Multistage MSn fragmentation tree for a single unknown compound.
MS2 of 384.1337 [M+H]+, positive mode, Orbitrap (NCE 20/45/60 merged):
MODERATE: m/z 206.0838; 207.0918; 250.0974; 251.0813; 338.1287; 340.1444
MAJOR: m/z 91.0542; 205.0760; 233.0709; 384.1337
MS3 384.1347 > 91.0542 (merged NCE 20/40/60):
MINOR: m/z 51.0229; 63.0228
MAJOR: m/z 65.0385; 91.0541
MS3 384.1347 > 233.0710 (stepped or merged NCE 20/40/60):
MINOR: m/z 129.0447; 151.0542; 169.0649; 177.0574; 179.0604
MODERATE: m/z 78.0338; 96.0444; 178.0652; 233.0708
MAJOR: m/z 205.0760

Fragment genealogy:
C23H18N3O3+ -(C16H11N3O3)-> C7H7+
C23H18N3O3+ -(C8H9NO2)-> C15H9N2O+
formula	C23H17N3O3
smiles	O=C(NC(C(=O)O)c1ccccc1)c1cc(-c2ccccn2)nc2ccccc12
